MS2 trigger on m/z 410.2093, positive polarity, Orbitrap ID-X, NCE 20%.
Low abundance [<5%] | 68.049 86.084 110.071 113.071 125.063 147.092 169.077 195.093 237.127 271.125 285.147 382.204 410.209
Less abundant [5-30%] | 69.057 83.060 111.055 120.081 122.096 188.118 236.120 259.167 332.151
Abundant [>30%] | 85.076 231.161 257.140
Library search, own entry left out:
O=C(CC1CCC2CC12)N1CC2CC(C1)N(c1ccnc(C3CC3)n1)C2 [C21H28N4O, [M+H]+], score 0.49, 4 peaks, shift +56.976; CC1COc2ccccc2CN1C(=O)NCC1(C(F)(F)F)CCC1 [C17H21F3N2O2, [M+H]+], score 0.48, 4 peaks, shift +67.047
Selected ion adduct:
[M+H]+
Which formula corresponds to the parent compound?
C21H24FN7O
What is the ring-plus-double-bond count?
13
Assigned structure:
CCc1cccc(-n2nnnc2N2CCN(C(=O)Nc3ccc(C)c(F)c3)CC2)c1
Molecule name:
4-[1-(3-ETHYLPHENYL)-1H-1,2,3,4-TETRAZOL-5-YL]-N-(3-FLUORO-4-METHYLPHENYL)PIPERAZINE-1-CARBOXAMIDE
